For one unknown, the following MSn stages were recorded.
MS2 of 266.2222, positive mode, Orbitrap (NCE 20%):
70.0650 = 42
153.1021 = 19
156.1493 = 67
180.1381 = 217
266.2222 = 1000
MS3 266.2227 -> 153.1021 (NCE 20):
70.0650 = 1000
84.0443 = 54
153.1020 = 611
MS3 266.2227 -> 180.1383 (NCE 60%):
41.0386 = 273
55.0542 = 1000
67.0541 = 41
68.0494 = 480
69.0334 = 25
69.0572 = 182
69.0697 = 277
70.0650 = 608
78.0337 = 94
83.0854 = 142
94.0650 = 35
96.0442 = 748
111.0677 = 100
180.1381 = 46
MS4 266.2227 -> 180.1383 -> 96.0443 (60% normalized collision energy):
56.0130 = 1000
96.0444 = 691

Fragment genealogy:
C15H28N3O+ -(C7H15N)-> C8H13N2O+
C15H28N3O+ -(C4H10N2)-> C11H18NO+ -(C6H12)-> C5H6NO+
Q: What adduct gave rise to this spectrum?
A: [M+H]+
Q: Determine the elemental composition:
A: C15H27N3O
Q: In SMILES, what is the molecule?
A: C1(N2CCNCC2)CCN(C(=O)CC2CCCC2)C1
